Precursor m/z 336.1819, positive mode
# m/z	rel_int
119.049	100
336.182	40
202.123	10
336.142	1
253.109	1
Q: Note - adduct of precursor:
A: [M+H]+
Q: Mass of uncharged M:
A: 335.1746
Q: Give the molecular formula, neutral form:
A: C19H21N5O
Q: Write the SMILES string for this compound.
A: O=C(c1ccc(C)cc1)N1CCC(Nc2ncnn3cccc23)CC1
Q: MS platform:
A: Orbitrap ID-X
Q: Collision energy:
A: NCE 20%
